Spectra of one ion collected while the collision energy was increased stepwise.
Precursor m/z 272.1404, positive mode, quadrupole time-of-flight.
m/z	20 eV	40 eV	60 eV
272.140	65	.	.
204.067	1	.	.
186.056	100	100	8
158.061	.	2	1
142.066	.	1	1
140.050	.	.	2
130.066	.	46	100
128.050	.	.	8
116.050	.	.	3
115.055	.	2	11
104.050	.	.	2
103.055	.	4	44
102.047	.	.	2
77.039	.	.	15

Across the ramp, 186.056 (C11H8NO2+) is the base peak at the low end and 130.066 (C9H8N+) at the high end.
{"adduct": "[M+H]+", "formula": "C15H17N3O2", "smiles": "Cc1c(C(=O)N2CCNCC2)c(O)nc2ccccc12"}
